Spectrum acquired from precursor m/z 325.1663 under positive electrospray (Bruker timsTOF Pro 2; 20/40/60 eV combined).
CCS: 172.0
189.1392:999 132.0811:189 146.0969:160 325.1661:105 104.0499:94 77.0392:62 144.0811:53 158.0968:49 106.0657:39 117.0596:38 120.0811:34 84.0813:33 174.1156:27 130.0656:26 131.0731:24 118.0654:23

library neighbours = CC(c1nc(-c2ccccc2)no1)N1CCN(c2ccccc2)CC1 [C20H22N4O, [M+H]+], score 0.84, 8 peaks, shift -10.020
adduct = [M+H]+
candidate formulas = C18H20N4O2 (+1.2 ppm), C10H21F5N4O2 (+1.7 ppm), C15H26F2O3S (+6.0 ppm), C11H25FN6S2 (+7.4 ppm), C18H25FO2S (+9.5 ppm); 34 CHNOPSFCl formulas within 10 ppm
formula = C18H20N4O2
fragments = 189.1392 C12H17N2+; 146.0969 C10H12N+; 132.0811 C9H10N+; 104.0499 C7H6N+; 77.0392 C6H5+
smiles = c1ccc(N2CCCN(Cc3nc(-c4ccoc4)no3)CC2)cc1
